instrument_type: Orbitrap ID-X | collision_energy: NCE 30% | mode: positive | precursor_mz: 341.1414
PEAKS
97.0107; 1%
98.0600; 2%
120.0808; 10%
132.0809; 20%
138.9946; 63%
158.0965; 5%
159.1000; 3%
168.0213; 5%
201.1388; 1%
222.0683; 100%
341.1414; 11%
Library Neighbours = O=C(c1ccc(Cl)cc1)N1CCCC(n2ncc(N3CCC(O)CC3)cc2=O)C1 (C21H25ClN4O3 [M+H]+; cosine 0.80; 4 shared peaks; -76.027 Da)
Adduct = [M+H]+
Formula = C20H21ClN2O
Fragments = 222.0683 C12H13ClNO+; 138.9946 C7H4ClO+; 132.0809 C9H10N+
Groups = amide, aniline nitrogen, benzene ring, piperidine, aryl chloride
Name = 1-[1-(3-CHLOROBENZOYL)PIPERIDIN-4-YL]-2,3-DIHYDRO-1H-INDOLE
Smiles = O=C(c1cccc(Cl)c1)N1CCC(N2CCc3ccccc32)CC1
